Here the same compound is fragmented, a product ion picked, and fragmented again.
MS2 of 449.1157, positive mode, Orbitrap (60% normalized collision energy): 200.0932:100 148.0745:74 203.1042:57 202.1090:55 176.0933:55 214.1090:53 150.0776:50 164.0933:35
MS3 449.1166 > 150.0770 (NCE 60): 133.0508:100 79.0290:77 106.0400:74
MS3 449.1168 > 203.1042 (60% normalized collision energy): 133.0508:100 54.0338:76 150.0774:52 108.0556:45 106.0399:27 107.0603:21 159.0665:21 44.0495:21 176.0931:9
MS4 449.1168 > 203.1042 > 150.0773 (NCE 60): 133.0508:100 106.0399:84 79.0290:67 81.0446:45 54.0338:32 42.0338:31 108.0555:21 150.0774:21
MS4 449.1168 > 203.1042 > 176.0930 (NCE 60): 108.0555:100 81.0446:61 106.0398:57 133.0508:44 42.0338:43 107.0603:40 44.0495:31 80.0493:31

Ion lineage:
C19H22ClN6O3S+ -(C13H14ClNO3S)-> C6H8N5+
Adduct: [M+H]+
Formula: C19H21ClN6O3S
Smiles: COc1ccc(Cl)cc1S(=O)(=O)N1CC2CN(c3ncnc4c3ncn4C)CC2C1
